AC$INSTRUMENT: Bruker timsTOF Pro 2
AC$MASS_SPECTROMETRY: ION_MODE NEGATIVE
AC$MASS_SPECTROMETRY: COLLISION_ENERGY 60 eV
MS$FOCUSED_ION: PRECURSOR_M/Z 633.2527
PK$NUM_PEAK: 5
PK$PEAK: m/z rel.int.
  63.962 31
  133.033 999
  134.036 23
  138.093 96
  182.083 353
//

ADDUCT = [2M-H]-
FORMULA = C14H23NO5S
SMILES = O=C(CCS(=O)(=O)C1CCCC1)N1CCCC(C(=O)O)C1
